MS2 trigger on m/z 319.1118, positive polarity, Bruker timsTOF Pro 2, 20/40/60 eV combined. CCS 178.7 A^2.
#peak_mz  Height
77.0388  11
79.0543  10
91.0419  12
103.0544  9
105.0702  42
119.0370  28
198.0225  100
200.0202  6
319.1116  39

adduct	[M+H]+
neutral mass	318.1038
precursor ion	C16H19N2O3S+
fragments	198.0225 C8H8NO3S+, 119.0370 C7H5NO+, 105.0702 C8H9+, 103.0544 C8H7+, 91.0419 C6H5N+, 79.0543 C6H7+, 77.0388 C6H5+
diagnostic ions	77.0388 = phenyl
formula	C16H18N2O3S
rdbe	9
groups	amide, aniline nitrogen, sulfonamide, benzene ring
smiles	c1ccccc1CCNC(=O)c1ccc(NS(C)(=O)=O)cc1
